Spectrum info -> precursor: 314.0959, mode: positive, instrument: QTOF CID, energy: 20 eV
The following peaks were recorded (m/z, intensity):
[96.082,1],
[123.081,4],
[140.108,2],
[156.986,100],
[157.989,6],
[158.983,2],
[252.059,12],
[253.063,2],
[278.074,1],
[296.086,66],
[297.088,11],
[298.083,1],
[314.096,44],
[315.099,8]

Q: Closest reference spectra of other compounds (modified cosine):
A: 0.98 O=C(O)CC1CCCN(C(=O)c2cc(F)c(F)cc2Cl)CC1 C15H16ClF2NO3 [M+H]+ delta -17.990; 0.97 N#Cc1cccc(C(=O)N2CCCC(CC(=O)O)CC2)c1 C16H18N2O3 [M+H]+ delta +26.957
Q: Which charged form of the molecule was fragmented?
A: [M+H]+
Q: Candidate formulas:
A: C10H14F3N3O5 (+0.2 ppm), C15H17ClFNO3 (+1.7 ppm), C14H17FNO4P (+2.2 ppm), C8H16FN5O5S (+9.6 ppm); 52 CHNOPSFCl formulas within 10 ppm
Q: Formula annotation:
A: C15H17ClFNO3
Q: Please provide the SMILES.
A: O=C(O)CC1CCCN(C(=O)c2cc(F)cc(Cl)c2)CC1
